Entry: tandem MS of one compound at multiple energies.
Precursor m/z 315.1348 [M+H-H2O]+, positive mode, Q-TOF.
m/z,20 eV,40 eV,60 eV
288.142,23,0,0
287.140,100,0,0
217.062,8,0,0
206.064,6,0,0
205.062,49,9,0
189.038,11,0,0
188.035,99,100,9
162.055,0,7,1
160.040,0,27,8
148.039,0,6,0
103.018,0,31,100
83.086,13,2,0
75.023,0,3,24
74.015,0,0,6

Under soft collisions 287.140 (C16H19N2O3+) leads; under hard collisions 103.018 (C7H3O+) leads.
1. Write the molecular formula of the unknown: C17H20N2O5
2. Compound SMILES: CCC(CC)(CNC(=O)c1ccc2c(c1)C(=O)N(C)C2=O)C(=O)O
